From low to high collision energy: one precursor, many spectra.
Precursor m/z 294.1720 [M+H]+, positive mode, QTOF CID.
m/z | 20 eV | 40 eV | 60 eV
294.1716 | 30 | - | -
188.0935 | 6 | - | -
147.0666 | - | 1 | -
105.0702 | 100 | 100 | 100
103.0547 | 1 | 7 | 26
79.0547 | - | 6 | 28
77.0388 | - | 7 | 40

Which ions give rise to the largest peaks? 105.0702 C8H9+; 103.0547 C8H7+; 79.0547 C6H7+; 77.0388 C6H5+
Neutral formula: C17H19N5
SMILES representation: Cc1ccccc1CN1CCN(c2nccnc2C#N)CC1
